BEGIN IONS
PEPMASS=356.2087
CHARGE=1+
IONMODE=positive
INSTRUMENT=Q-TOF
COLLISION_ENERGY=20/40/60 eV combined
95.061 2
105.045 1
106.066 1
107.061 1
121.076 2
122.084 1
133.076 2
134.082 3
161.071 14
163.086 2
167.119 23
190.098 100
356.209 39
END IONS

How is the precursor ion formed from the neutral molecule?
[M+H]+
Which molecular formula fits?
C19H25N5O2
Contained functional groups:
lactam, aniline nitrogen, pyridine, pyrazole
Predicted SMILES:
n1ccc(C2OCCCC2CNc2ccc(N3CCCC3=O)cn2)n1C
Known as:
1-[6-({[(2R,3S)-2-(1-methyl-1H-pyrazol-5-yl)oxan-3-yl]methyl}amino)pyridin-3-yl]pyrrolidin-2-one
